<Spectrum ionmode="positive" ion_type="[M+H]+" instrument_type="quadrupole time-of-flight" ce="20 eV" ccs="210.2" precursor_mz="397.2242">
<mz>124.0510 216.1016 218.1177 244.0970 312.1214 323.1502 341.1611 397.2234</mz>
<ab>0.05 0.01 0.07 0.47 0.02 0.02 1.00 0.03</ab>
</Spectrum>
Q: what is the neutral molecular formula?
C22H28N4O3
Candidate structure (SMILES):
CC1Cc2cc(OCC)c3cc(C(=O)Nc4cc(C)nn4C(C)(C)C)[nH]c3c2O1
